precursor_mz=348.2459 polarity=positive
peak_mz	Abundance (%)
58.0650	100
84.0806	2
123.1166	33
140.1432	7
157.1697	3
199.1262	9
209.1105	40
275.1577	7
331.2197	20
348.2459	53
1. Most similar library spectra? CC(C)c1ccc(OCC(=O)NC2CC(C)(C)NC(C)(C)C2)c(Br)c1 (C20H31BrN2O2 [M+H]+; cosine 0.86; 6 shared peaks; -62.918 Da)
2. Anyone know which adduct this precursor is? [M+H]+
3. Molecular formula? C20H33N3S
4. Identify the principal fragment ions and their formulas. 209.1105 C11H17N2S+; 123.1166 C9H15+; 58.0650 C3H8N+
5. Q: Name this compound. N-(4-butylphenyl)-N'-(2,2,6,6-tetramethyl-4-piperidinyl)thiourea
6. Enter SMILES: CCCCc1ccc(NC(=S)NC2CC(C)(C)NC(C)(C)C2)cc1
7. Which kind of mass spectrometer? Orbitrap ID-X
8. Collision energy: NCE 20%
